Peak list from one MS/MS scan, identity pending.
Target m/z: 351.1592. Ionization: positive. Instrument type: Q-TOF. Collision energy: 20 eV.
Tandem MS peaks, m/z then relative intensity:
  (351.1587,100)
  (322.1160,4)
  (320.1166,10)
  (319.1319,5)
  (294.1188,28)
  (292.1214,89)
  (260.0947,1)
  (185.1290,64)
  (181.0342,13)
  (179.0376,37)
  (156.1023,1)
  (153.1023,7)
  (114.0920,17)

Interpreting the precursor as [M+H]+ gives M = 351.1592 - 1.0073, i.e. 350.1519 Da.
67 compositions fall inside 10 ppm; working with C17H23ClN4O2 (+2.8 ppm; RDBE 8).
Fragment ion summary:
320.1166 C16H19ClN3O2+, loss of methylamine (CH5N)
319.1319 C16H20ClN4O+, loss of methanol (CH4O)
292.1214 C15H19ClN3O+, loss of C2H5NO
185.1290 C9H17N2O2+, loss of C8H7ClN2
179.0376 C9H8ClN2+, loss of C8H16N2O2
153.1023 C8H13N2O+, loss of C9H11ClN2O
114.0920 C6H12NO+, loss of C11H12ClN3O
Substructures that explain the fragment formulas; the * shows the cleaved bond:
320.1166 *C(=O)C1(COC)CCCN1Cc1nc2ccc(Cl)cc2n1C
319.1319 *CC1(C(=O)NC)CCCN1Cc1nc2ccc(Cl)cc2n1C
292.1214 *C1(COC)CCCN1Cc1nc2ccc(Cl)cc2n1C
185.1290 *CN1CCCC1(COC)C(=O)NC
Match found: C17H23ClN4O2 / CNC(=O)C1(COC)CCCN1Cc1nc2ccc(Cl)cc2n1C
